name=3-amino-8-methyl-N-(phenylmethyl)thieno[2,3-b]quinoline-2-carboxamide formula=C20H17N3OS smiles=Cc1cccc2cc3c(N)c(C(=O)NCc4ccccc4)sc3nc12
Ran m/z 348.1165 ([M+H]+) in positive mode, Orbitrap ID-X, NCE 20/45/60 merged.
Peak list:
abundant (over 30%)	213.048; 348.116; 241.043
less abundant (5 to 30%)	169.076
low abundance (up to 5%)	186.037; 211.033
